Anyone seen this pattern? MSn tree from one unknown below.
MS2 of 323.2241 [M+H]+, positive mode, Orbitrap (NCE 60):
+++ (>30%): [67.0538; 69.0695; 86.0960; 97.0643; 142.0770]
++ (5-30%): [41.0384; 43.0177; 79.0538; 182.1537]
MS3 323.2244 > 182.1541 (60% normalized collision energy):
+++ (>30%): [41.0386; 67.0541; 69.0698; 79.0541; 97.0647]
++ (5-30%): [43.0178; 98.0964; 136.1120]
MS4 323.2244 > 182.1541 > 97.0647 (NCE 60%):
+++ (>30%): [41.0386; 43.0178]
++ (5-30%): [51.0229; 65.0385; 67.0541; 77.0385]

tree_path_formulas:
C17H28FN4O+ -(C6H8FN3)-> C11H20NO+ -(C5H11N)-> C6H9O+
Question: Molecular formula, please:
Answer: C17H27FN4O
Question: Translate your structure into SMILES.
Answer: Cc1nc(C)c(F)c(NCC2(N3CCCCC3)CCOCC2)n1
